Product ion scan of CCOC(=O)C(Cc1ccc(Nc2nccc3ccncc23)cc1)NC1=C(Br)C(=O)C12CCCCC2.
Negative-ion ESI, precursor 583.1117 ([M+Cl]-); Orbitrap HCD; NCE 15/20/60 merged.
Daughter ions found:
Mass;abundance;Ion
78.918;1000;Br-
206.082;26;
234.113;31;C13H16NO3-
467.208;46;C28H27N4O3-
547.135;521;C28H28BrN4O3-
